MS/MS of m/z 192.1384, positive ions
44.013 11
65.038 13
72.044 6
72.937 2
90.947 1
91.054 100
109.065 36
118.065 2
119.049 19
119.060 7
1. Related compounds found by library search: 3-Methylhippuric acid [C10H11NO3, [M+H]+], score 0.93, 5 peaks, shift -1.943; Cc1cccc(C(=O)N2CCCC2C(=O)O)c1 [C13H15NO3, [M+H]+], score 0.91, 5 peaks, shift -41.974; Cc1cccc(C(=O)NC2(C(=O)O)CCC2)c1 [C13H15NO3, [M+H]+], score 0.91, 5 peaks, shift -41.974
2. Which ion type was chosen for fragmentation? [M+H]+
3. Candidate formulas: C12H17NO (+0.6 ppm)
4. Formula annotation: C12H17NO
5. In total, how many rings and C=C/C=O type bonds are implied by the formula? 5
6. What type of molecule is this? Benzenoids > Benzene and substituted derivatives > Toluenes
7. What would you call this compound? Diethyltoluamide
8. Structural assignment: O=C(c1cccc(C)c1)N(CC)CC
9. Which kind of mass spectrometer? Orbitrap ID-X
10. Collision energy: NCE 60%
